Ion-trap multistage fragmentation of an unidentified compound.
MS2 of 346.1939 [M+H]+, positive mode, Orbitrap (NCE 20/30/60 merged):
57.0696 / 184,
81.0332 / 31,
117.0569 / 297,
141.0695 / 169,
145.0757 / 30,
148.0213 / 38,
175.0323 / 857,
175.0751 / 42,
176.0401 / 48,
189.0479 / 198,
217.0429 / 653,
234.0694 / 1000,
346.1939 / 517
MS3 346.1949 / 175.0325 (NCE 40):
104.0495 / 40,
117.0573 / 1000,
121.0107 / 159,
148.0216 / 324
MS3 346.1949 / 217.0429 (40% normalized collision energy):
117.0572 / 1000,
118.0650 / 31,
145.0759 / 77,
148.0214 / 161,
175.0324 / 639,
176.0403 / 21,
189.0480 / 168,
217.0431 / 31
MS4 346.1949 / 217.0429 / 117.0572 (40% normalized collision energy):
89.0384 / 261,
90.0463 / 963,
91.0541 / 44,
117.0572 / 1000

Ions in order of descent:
C19H28N3OS+, minus C10H21NO gives C9H7N2S+
C19H28N3OS+, minus C8H19N gives C11H9N2OS+
Elemental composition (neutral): C19H27N3OS
Proposed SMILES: CC(C)(C)CC(C)(C)NC(=O)CSc1ncc(-c2ccccc2)[nH]1
So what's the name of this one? 2-[(5-phenyl-1H-imidazol-2-yl)sulfanyl]-N-(2,4,4-trimethylpentan-2-yl)acetamide
